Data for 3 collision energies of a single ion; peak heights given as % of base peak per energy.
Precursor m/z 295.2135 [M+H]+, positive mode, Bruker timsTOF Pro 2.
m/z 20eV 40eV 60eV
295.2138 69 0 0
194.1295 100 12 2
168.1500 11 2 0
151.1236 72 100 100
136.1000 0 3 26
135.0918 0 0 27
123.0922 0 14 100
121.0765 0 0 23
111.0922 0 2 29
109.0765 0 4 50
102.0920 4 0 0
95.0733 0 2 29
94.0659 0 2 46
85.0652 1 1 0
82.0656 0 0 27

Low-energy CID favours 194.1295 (C10H16N3O+), whereas high-energy CID favours 123.0922 (C7H11N2+).
Question: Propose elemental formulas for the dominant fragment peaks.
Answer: 194.1295 C10H16N3O+; 168.1500 C9H18N3+; 151.1236 C9H15N2+; 136.1000 C8H12N2+; 135.0918 C8H11N2+; 123.0922 C7H11N2+; 121.0765 C7H9N2+; 111.0922 C6H11N2+
Question: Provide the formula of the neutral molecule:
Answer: C15H26N4O2
Question: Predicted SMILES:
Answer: Cc1nn(C)c(C)c1CC(C)NC(=O)NC1CCCOC1
